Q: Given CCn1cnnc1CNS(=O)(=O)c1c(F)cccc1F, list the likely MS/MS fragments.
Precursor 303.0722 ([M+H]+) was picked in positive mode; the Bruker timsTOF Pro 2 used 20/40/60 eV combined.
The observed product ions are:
303.073 100
275.043 4
274.045 5
176.983 16
141.027 3
129.016 12
125.083 9
113.021 17
110.072 45
101.020 5
98.072 7
97.052 17
82.040 12
70.040 13
Ion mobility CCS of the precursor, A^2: 161.8
